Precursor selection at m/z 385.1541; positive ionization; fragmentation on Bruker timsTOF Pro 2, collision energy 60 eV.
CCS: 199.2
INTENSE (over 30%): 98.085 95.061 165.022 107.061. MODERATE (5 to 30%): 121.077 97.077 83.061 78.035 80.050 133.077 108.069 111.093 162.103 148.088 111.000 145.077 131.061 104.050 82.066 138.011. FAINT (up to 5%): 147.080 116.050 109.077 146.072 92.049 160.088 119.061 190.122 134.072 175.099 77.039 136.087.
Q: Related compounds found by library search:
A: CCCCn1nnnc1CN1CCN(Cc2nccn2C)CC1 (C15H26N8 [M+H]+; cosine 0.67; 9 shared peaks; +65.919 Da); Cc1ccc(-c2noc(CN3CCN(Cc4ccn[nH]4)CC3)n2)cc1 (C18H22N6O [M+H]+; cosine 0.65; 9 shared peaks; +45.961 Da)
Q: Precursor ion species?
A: [M+H]+
Q: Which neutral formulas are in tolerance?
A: C16H24N4O5S (+0.2 ppm), C19H21ClN6O (+0.7 ppm), C13H22F6N2O4 (-4.0 ppm), C20H26ClFO4 (-9.2 ppm); 117 CHNOPSFCl formulas within 10 ppm
Q: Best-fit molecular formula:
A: C19H21ClN6O
Q: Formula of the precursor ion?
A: C19H22ClN6O+
Q: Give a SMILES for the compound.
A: Nc1cc(CN2CCN(Cc3nc(-c4ccc(Cl)cc4)no3)CC2)ccn1
